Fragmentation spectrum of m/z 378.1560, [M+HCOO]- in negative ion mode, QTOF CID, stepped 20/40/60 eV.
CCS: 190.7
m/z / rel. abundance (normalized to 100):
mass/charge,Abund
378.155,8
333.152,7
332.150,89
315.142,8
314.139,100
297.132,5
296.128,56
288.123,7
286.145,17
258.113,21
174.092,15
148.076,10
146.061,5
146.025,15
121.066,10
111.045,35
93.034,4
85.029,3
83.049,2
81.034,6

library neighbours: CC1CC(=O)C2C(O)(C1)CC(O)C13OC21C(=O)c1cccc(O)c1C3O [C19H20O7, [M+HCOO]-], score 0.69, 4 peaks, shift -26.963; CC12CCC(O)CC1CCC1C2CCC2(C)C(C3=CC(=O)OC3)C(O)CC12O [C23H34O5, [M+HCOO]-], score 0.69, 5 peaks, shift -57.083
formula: C18H23NO5
smiles: OC1C=C(C(=O)NC2CCOc3c(CC)cccc32)CC(O)C1O
